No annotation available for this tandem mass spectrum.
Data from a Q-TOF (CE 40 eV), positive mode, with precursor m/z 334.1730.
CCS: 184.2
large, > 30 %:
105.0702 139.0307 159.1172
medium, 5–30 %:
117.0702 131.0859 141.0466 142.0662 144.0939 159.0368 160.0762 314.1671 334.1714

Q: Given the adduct [M+H]+, what is the neutral mass? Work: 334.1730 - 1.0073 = 333.1657 Da.
Considering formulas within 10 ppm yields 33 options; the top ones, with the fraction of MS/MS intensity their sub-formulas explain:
C20H25ClFN -0.7 ppm, 96%
C18H21F2N3O +1.4 ppm, 100%
C15H22F3N3O2 -2.1 ppm, 96%
C15H25F2N3OS -8.8 ppm, 91%
Checked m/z 160.0762 again - fits C10H10NO+ under C18H21F2N3O, nothing fits under C20H25ClFN.
Top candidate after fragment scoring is C18H21F2N3O at +1.4 ppm with RDBE 9.
Assign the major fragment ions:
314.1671 C18H21FN3O+, loss of hydrogen fluoride (FH)
159.1172 C12H15+, loss of C6H7F2N3O
159.0368 C6H5F2N2O+, loss of C12H17N
139.0307 C6H4FN2O+, loss of C12H18FN
131.0859 C10H11+, loss of C8H11F2N3O
117.0702 C9H9+, loss of C9H13F2N3O
105.0702 C8H9+, loss of C10H13F2N3O
Fragment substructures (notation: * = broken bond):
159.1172 *CC(CC(*)C)c1ccc(C)cc1
159.0368 *C(=O)c1ccnn1CC(F)F
131.0859 *CC(C*)c1ccc(C)cc1
105.0702 *C(*)c1ccc(C)cc1
We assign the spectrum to 1-(2,2-difluoroethyl)-5-[2-methyl-4-(4-methylphenyl)pyrrolidine-1-carbonyl]-1H-pyrazole, formula C18H21F2N3O, SMILES Cc1ccc(C2CC(C)N(C(=O)c3ccnn3CC(F)F)C2)cc1.
